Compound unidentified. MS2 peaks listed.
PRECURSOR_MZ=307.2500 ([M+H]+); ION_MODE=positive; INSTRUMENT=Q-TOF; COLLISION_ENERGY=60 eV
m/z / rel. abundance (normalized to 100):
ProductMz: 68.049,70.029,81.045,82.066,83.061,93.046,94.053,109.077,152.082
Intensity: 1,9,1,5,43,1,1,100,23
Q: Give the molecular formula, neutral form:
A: C17H30N4O
Q: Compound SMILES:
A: Cc1nn(C(C)(C)C)cc1C(C)NC(=O)N(C(C)C)C1CC1
